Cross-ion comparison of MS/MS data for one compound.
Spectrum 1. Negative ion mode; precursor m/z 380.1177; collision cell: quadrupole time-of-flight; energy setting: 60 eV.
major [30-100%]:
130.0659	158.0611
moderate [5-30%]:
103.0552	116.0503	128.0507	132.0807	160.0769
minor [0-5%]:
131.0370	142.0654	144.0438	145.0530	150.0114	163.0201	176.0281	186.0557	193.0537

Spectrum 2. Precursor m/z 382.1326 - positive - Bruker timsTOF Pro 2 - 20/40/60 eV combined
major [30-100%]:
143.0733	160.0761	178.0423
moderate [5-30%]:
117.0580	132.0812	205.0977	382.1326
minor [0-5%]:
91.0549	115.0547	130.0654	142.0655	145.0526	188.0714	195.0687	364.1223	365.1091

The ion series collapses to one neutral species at 381.1250 from 380.1177 as [M-H]-; 381.1253 from 382.1326 as [M+H]+.
Question: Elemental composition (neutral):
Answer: C21H20ClN3O2
Question: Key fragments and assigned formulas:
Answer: from the [M+H]+ precursor, 205.0977 C11H13N2O2+, 178.0423 C10H9ClN+, 160.0761 C10H10NO+, 143.0733 C10H9N+, 132.0812 C9H10N+
Question: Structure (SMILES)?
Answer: c1c(Cl)ccc2c(CCNC(=O)C3CC(=O)N(C)c4ccccc43)c[nH]c12
